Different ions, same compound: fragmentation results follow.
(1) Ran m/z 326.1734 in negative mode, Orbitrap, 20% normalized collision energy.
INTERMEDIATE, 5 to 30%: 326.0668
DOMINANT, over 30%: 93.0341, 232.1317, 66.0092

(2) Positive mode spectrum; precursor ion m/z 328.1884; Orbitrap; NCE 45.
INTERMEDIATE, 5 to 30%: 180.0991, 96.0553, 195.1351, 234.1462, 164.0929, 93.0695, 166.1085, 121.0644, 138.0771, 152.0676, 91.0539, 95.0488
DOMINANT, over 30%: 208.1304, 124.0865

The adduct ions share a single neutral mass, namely 327.1807 from 326.1734 as [M-H]-; 327.1811 from 328.1884 as [M+H]+.
1. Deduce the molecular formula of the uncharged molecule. C16H21N7O
2. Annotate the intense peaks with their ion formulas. from the [M-H]- precursor, 232.1317 C10H14N7-, 93.0341 C6H5O-
3. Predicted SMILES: CCNc1nc(NCC)nc(N(C#N)CCOc2ccccc2)n1
